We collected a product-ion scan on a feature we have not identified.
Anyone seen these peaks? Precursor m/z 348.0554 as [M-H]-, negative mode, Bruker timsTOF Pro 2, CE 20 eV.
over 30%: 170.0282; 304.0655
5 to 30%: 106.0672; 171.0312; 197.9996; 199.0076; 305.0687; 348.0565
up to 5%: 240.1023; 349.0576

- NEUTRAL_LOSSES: CO2 (carbon dioxide) to 304.0655
- Which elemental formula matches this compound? C16H15NO6S
- Compound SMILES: Cc1ccc(NS(=O)(=O)c2cc3c(c(C(=O)O)c2)OCCO3)cc1
